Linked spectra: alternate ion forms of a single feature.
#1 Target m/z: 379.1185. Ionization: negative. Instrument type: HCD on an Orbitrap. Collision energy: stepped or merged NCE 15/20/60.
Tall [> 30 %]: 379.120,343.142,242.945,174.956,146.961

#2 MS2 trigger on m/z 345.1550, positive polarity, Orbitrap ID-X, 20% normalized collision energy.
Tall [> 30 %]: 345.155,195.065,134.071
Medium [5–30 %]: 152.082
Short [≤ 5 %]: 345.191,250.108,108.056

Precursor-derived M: 344.1491 from 379.1185 as [M+Cl]-, 344.1477 from 345.1550 as [M+H]+.
- Formula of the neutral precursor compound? C17H20N4O4
- Identify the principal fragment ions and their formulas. from the [M+H]+ precursor, 195.065 C10H11O4+, 134.071 C7H8N3+
- Structural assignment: COc1cc(C(=O)NC2CN(c3cnccn3)C2)cc(OC)c1OC
- Compound: 3,4,5-trimethoxy-N-[1-(pyrazin-2-yl)azetidin-3-yl]benzamide
